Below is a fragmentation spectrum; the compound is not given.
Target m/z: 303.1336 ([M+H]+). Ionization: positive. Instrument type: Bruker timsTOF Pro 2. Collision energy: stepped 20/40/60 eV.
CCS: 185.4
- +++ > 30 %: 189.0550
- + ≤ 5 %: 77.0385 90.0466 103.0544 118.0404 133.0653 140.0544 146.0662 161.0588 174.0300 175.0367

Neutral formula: C16H18N2O4. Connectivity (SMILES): COc1ccc2oc(C)c(C(=O)N3CCNC(=O)CC3)c2c1.
